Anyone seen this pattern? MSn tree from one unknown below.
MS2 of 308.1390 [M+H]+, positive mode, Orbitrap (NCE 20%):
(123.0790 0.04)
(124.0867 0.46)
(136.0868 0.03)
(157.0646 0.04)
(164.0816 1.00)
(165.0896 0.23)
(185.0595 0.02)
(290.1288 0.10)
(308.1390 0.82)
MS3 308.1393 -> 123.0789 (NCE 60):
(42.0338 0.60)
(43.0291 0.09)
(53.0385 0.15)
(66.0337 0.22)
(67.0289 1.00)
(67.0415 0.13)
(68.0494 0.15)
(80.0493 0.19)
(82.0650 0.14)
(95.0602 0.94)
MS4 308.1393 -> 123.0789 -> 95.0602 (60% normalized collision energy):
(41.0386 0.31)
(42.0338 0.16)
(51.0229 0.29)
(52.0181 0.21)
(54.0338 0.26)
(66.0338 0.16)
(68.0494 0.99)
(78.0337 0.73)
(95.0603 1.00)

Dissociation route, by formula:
C18H18N3O2+ -(C12H9O2)-> C6H9N3+ -(CH2N)-> C5H7N2+
1. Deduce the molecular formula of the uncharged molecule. C18H17N3O2
2. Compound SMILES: Cc1cc(C)nc(NC(=O)COc2ccc3ccccc3c2)n1
